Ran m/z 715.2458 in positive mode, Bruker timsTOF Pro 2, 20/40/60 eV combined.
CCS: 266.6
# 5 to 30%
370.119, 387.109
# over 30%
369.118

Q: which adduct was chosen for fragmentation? [2M+Na]+
State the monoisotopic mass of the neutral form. 346.1277
What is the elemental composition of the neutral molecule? C16H18N4O5
